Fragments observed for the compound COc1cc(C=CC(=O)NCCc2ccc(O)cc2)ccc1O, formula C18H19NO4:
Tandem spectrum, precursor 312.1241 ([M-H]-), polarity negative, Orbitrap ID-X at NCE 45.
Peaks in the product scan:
41.998(2.4)
134.037(4.4)
135.045(19.2)
147.045(3.0)
148.053(100.0)
176.035(4.5)
178.051(35.4)
190.050(21.9)
